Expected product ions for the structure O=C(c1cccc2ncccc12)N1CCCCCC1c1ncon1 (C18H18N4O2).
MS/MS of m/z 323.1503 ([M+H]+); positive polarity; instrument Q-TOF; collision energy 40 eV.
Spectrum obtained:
128.0499 479 C9H6N+
130.0653 98 C9H8N+
156.0448 824 C10H6NO+
158.0604 999 C10H8NO+
173.0712 47 C10H9N2O+
198.0667 69
253.1340 51 C16H17N2O+
280.1444 21
323.1506 26 C18H19N4O2+
